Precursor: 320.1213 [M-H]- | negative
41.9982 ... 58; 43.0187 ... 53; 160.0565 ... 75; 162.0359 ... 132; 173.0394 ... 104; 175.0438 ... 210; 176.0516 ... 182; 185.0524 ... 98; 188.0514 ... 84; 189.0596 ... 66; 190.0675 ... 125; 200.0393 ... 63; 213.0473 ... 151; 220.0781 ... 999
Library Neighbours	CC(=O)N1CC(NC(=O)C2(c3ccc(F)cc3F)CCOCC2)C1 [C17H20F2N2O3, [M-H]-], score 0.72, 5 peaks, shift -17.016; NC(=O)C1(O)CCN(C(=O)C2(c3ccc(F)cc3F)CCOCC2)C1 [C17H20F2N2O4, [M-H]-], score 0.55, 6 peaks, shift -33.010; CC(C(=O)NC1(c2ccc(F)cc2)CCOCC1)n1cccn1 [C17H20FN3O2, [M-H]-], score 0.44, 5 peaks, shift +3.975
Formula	C16H17F2N3O2
Fragments	220.0781 C12H11FNO2-, 176.0516 C10H7FNO-, 175.0438 C10H6FNO-
Rdbe	9
Groups	amide, benzene ring, pyrazole, aryl fluoride
Smiles	Cn1cc(NC(=O)C2(c3ccc(F)cc3F)CCOCC2)cn1
Instrument	Orbitrap ID-X
Collision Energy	60% (normalized)
